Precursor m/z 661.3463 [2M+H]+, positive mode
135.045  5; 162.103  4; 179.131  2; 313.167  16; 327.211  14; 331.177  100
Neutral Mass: 330.1692
Formula: C17H22N4O3
Fragments: 331.177 C17H23N4O3+, 313.167 C17H21N4O2+, 162.103 C9H12N3+, 135.045 C8H7O2+
Smiles: COc1ccc(C(=O)NCC2CC(c3nncn3C)CC2O)cc1
Name: N-{[(1R,2R,4S)-2-hydroxy-4-(4-methyl-4H-1,2,4-triazol-3-yl)cyclopentyl]methyl}-4-methoxybenzamide
Instrument: Bruker timsTOF Pro 2
Collision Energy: 40 eV
Ccs: 246.7
